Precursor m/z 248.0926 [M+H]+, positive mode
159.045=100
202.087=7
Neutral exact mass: 247.0845. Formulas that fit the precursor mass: C5H15ClFN5O3 (+2.3 ppm), C13H13NO4 (+3.5 ppm), C8H13F4NO3 (+8.8 ppm), C14H14FNS (+9.0 ppm); 14 CHNOPSFCl formulas within 10 ppm. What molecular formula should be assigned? C13H13NO4. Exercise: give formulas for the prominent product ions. 202.087 C12H12NO2+; 159.045 C10H7O2+. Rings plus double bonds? 8. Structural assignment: Cc1c(C(=O)NC(C)C(=O)O)oc2ccccc12. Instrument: Bruker timsTOF Pro 2. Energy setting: 20 eV.
